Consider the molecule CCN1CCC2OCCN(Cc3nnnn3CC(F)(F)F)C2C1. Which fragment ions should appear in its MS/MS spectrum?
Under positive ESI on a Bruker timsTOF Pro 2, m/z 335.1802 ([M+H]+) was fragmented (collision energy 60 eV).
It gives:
mz_values = [72.0815, 80.0503, 81.0579, 82.0660, 84.0813, 88.0764, 94.0657, 96.0814, 108.0813, 111.0685, 112.0763, 126.0919]
intensity_values = [14, 25, 10, 20, 10, 13, 10, 100, 35, 10, 17, 93]
annotation = ["C4H10N+", "", "", "C5H8N+", "C5H10N+", "", "C6H8N+", "C6H10N+", "C7H10N+", "", "C6H10NO+", "C7H12NO+"]
CCS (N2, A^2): 172.2
